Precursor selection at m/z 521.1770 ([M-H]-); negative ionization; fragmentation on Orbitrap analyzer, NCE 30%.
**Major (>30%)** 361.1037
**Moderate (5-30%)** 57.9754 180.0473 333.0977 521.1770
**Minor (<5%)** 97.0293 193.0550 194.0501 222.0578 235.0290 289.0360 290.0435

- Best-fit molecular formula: C23H28F2N6O4S
- Which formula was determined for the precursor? C23H27F2N6O4S-
- Fragment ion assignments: 194.0501 C7H8N5S-, 97.0293 C5H5O2-
- Likely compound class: Triazolopyrimidines
- What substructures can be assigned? alcohol; thioether; benzene ring; pyrimidine; aryl fluoride
- Compound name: Ticagrelor
- Please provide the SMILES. CCCSc1nc(NC2CC2c2ccc(F)c(F)c2)c2nnn(C3CC(OCCO)C(O)C3O)c2n1
